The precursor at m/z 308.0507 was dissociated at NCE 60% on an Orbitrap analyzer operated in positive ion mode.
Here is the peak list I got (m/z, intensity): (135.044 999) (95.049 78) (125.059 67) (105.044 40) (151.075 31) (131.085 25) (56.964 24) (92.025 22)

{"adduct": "[M+H]+", "formula": "C15H14ClNO2S", "smiles": "COc1ccc(C(=O)N2CCc3sc(Cl)cc3C2)cc1"}
